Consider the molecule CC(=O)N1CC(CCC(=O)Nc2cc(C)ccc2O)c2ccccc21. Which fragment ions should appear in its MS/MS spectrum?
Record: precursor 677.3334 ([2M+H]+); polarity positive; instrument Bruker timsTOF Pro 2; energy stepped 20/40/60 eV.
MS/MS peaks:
{106.067, 7}[C7H8N+] {130.065, 8}[C9H8N+] {172.075, 5}[C11H10NO+] {174.091, 21}[C11H12NO+] {216.101, 5}[C13H14NO2+] {339.172, 100}[C20H23N2O3+]
